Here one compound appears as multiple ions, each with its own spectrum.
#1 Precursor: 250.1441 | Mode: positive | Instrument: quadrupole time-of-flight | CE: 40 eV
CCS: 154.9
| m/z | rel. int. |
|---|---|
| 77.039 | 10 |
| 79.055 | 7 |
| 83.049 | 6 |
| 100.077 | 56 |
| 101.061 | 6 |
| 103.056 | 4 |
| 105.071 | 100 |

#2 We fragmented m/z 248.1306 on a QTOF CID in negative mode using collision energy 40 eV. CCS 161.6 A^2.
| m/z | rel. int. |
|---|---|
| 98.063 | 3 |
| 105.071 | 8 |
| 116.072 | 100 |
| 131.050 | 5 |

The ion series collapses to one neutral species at 249.1368 from 250.1441 as [M+H]+; 249.1379 from 248.1306 as [M-H]-.
Formula: C14H19NO3
Assign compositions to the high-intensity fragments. from the [M-H]- precursor, 131.050 C9H7O-; 116.072 C5H10NO2-; 105.071 C8H9-
Compound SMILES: Cc1cccc(CC(=O)NC(C)CCC(=O)O)c1
